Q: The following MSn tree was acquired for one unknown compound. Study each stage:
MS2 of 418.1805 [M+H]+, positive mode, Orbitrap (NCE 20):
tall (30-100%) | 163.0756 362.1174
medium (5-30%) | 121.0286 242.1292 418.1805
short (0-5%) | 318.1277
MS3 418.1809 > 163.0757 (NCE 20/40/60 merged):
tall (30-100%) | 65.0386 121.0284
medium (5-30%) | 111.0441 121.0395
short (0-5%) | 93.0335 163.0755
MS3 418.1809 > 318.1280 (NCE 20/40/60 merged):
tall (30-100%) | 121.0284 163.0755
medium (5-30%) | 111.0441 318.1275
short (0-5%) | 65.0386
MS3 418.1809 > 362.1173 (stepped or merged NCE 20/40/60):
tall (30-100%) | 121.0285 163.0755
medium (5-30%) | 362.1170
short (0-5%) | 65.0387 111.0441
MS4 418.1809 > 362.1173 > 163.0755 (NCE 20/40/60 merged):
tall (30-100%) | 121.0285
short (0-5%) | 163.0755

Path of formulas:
C21H28N3O4S+ -(C11H17N3O2S)-> C10H11O2+
C21H28N3O4S+ -(C5H8O2)-> C16H20N3O2S+
C21H28N3O4S+ -(C4H8)-> C17H20N3O4S+ -(C7H9N3O2S)-> C10H11O2+
Q: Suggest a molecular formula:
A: C21H27N3O4S
Q: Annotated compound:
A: autogramin-2
Q: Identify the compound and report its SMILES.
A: CC(C)Oc1ccc(C(=O)Nc2nc3c(s2)CN(C(=O)OC(C)(C)C)CC3)cc1
